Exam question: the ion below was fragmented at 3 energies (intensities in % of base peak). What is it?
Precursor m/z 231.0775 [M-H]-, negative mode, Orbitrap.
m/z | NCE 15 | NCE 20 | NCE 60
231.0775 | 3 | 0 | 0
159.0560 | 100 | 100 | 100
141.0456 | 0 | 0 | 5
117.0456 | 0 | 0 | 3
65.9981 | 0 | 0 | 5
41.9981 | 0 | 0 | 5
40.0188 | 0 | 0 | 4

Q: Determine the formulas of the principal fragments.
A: 159.0560 C9H7N2O-
Q: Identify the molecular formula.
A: C12H12N2O3
Q: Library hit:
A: 3-(2-METHYL-4-OXO-4H-QUINAZOLIN-3-YL)-PROPIONIC ACID
Q: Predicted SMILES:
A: Cc1nc2ccccc2c(=O)n1CCC(=O)O
